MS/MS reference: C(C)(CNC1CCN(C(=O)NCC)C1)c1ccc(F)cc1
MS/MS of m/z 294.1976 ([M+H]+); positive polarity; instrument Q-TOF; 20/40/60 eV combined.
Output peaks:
high (> 30 %): 109.045, 249.141, 294.198 | mid (5–30 %): 137.077, 221.109, 223.161 | low (≤ 5 %): 83.030, 70.066, 113.071, 85.040
Ion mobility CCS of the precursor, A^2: 170.2
